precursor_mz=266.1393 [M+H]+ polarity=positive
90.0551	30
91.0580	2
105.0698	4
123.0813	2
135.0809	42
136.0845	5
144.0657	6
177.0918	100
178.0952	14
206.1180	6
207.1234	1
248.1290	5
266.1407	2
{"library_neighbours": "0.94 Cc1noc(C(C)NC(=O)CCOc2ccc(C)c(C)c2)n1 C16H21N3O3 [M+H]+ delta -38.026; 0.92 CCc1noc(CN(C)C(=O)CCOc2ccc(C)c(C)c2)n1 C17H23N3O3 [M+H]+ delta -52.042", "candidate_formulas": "C7H19N7O2S (-0.3 ppm), C11H20FNO5 (-2.0 ppm), C14H19NO4 (+2.3 ppm), C8H20N5O3P (+6.2 ppm), C15H20FNS (+7.4 ppm); 13 CHNOPSFCl formulas within 10 ppm", "formula": "C14H19NO4", "fragments": "177.0918 C11H13O2+; 135.0809 C9H11O+; 90.0551 C3H8NO2+", "name": "methyl 2-[3-(2,4-dimethylphenoxy)propanamido]acetate", "smiles": "COC(=O)CNC(=O)CCOc1ccc(C)cc1C", "instrument": "Bruker timsTOF Pro 2", "collision_energy": "20 eV", "ccs": "165.8"}
